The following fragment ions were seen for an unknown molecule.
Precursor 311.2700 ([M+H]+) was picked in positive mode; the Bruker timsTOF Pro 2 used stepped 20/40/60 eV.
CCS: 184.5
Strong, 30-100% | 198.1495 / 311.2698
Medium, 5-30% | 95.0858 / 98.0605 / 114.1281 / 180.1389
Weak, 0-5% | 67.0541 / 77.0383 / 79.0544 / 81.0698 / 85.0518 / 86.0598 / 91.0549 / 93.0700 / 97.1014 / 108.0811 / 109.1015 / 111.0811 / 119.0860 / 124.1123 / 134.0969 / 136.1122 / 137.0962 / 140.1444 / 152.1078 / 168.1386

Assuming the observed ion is [M+H]+, M is 311.2700 - 1.0073 = 310.2627 Da.
Searched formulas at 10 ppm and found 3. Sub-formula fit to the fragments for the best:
C18H34N2O2 +2.2 ppm, 91%
C11H31FN8O +7.2 ppm, 8%
C13H32F2N6 -9.4 ppm, 8%
For C18H34N2O2, m/z 198.1495 corresponds to C11H20NO2+; C13H32F2N6 offers no such fragment.
In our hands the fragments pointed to C18H34N2O2: +2.2 ppm, RDBE 3.
The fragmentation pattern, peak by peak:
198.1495 C11H20NO2+, loss of C7H15N
180.1389 C11H18NO+, loss of C7H17NO
140.1444 C9H18N+, loss of C9H17NO2
114.1281 C7H16N+, loss of C11H19NO2
98.0605 C5H8NO+, loss of C13H27NO
95.0858 C7H11+, loss of C11H24N2O2
93.0700 C7H9+, loss of C11H26N2O2
91.0549 C7H7+, loss of C11H28N2O2
67.0541 C5H7+, loss of C13H28N2O2
Matched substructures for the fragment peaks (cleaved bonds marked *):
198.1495 *CCNC(=O)CCCC1CCOCC1
140.1444 *CCN1CCCC(C)(C)C1
114.1281 *N1CCCC(C)(C)C1
95.0858 *CCCC(C)(C)C*
ID: C1CCC(C)(C)CN1CCNC(=O)CCCC1CCOCC1  FORMULA: C18H34N2O2
